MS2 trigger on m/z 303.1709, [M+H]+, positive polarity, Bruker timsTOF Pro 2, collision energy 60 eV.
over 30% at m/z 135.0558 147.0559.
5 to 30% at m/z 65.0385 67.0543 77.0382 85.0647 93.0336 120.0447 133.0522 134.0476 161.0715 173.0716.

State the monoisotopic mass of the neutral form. 302.1630. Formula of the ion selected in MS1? C17H23N2O3+. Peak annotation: 173.0716 C10H9N2O+, 147.0559 C8H7N2O+, 135.0558 C7H7N2O+, 134.0476 C7H6N2O+, 120.0447 C7H6NO+, 93.0336 C6H5O+, 85.0647 C5H9O+, 67.0543 C5H7+. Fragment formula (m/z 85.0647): C5H9O+. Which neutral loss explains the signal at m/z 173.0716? C7H14O2. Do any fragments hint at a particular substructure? 77.0382 = phenyl. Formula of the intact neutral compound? C17H22N2O3. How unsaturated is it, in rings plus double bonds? 8. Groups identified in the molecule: aniline nitrogen; benzene ring. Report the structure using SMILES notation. C1COC(CN(CC2CCCO2)c2nc3ccccc3o2)C1. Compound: N,N-bis[(oxolan-2-yl)methyl]-1,3-benzoxazol-2-amine.
